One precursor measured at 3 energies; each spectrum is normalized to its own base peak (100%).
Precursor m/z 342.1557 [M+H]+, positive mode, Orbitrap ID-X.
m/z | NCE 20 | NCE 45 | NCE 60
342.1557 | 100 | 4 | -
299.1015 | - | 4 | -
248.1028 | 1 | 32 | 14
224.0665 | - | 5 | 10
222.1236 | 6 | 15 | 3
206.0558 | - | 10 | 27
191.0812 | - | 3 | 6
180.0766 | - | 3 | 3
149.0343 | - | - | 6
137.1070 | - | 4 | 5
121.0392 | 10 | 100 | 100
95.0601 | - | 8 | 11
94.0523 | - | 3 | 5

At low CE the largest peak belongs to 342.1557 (C17H20N5O3+); by high CE, 121.0392 (C6H5N2O+) is largest.
1. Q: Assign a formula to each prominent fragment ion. 248.1028 C12H14N3O3+, 222.1236 C11H16N3O2+, 206.0558 C9H8N3O3+, 121.0392 C6H5N2O+, 95.0601 C5H7N2+
2. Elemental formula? C17H19N5O3
3. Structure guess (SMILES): CCCn1c(C(=O)Nc2cccnc2)cc2c(=O)n(C)c(=O)n(C)c21
4. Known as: 1,3-dimethyl-2,4-dioxo-7-propyl-N-(pyridin-3-yl)-2,3,4,7-tetrahydro-1H-pyrrolo[2,3-d]pyrimidine-6-carboxamide
